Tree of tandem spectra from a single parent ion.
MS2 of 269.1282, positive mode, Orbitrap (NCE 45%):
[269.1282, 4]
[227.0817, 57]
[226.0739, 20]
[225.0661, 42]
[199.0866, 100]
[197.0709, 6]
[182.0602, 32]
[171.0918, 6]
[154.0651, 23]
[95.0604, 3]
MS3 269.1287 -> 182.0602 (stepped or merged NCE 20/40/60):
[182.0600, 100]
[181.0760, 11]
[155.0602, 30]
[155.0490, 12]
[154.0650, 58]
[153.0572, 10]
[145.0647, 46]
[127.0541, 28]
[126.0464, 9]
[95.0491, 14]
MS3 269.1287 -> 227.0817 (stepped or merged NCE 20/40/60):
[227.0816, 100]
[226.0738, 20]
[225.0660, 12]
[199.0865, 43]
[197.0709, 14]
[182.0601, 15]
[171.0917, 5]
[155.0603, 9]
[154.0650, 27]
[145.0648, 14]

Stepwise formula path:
C16H17N2O2+ -(C4H9NO)-> C12H8NO+
C16H17N2O2+ -(C3H6)-> C13H11N2O2+
Adduct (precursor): [M+H]+. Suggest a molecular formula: C16H16N2O2. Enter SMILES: CC(C)Oc1ccccc1-c1cnc2c(c1)CC(=O)N2.
